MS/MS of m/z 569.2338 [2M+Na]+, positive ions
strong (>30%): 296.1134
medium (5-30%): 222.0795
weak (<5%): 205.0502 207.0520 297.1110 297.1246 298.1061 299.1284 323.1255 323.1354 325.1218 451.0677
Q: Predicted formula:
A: C13H15N5O2
Q: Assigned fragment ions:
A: 222.0795 C12H8N5+
Q: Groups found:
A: amide, benzene ring
Q: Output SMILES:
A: O=C(Nc1cccc(-n2cnnn2)c1)C1CCOCC1
Q: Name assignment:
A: N-[3-(1H-1,2,3,4-tetrazol-1-yl)phenyl]oxane-4-carboxamide
Q: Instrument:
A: Bruker timsTOF Pro 2
Q: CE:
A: 20 eV
